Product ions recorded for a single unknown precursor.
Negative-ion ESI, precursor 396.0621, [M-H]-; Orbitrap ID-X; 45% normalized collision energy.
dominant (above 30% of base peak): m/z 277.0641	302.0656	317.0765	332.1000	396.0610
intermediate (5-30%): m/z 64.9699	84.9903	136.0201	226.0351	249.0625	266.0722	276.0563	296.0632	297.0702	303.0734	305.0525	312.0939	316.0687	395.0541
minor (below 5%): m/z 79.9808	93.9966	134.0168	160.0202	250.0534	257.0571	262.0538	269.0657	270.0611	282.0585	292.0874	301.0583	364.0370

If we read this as [M-H]-, the neutral should be 396.0621 + 1.0073 = 397.0694 Da.
The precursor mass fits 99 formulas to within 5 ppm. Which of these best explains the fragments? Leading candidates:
C10H11F4N9O2S +0.3 ppm, 99%
C11H15F3N7O2PS -1.0 ppm, 99%
C13H18F6NO2PS -1.6 ppm, 98%
C21H17FNO2PS -2.0 ppm, 97%
C17H14F3N3O3S -3.6 ppm, 98%
Spectrum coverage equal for C17H14F3N3O3S and C10H11F4N9O2S. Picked C17H14F3N3O3S, -3.6 ppm, RDBE 11.
Observed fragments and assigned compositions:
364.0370 C16H9F3N3O2S-, loss of methanol (CH4O)
303.0734 C16H10F3N2O-, loss of CH3NO2S
301.0583 C16H8F3N2O-, loss of CH5NO2S
79.9808 H2NO2S-, loss of C17H11F3N2O
64.9699 HO2S-, loss of C17H12F3N3O
Annotated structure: Deracoxib (C17H14F3N3O3S), c1(S(N)(=O)=O)ccc(-n2nc(C(F)F)cc2-c2ccc(OC)c(F)c2)cc1
